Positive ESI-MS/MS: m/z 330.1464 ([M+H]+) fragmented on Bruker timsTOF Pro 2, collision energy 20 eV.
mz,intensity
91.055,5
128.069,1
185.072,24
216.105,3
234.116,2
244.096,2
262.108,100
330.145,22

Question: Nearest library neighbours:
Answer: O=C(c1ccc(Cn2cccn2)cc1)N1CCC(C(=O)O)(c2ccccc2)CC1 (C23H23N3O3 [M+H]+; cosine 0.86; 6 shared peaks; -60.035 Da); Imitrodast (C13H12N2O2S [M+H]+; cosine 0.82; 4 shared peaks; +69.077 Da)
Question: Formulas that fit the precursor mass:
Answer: C17H19N3O4 (+4.8 ppm), C14H21ClFN5O (-8.3 ppm), C10H16FN9O3 (+9.4 ppm); 45 CHNOPSFCl formulas within 10 ppm
Question: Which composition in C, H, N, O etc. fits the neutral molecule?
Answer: C17H19N3O4
Question: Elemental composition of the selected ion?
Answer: C17H20N3O4+
Question: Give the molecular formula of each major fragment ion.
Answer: 262.108 C14H16NO4+; 185.072 C11H9N2O+; 91.055 C7H7+
Question: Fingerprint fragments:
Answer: 91.055 = benzyl/tropylium
Question: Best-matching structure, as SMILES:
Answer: O=C(c1ccc(Cn2cccn2)cc1)N1CCC(O)(C(=O)O)CC1
Question: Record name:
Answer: 4-hydroxy-1-{4-[(1H-pyrazol-1-yl)methyl]benzoyl}piperidine-4-carboxylic acid
